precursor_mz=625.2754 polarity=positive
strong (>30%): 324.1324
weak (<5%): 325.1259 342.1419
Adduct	[2M+Na]+
Formula	C16H19N3O3
Fragments	324.1324 C16H19N3NaO3+
Rdbe	9
Instrument	Bruker timsTOF Pro 2
Collision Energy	40 eV
Ccs	257.1
